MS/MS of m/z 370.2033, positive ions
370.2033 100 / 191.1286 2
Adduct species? [M+H]+
Possible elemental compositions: C13H32N5O3PS (-0.9 ppm), C20H24FN5O (-1.3 ppm), C19H31NO4S (-3.7 ppm), C14H29ClFN5O3 (+4.7 ppm); 21 CHNOPSFCl formulas within 5 ppm
What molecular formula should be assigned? C20H24FN5O
What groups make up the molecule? amide, primary amine, benzene ring, pyrrolidine, pyrimidine, aryl fluoride
Proposed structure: Cc1nc(C(=O)N2CCCc3cc(F)ccc32)nc(N2CCC(N)C2)c1C
Instrument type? Orbitrap ID-X
Which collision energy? NCE 15
